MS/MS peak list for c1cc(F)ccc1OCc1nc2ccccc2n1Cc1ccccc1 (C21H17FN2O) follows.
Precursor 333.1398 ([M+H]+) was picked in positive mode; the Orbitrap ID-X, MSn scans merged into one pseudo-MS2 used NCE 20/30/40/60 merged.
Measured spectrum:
strong (>30%): 218.0839 219.0917 221.1073
medium (5-30%): 65.0384 77.0385 91.0540 116.0494 131.0602 190.0650 205.0760 206.0838 207.0917 217.0761 222.1151 333.1397
weak (<5%): 89.0385 104.0494 163.0542 180.0807 188.0494
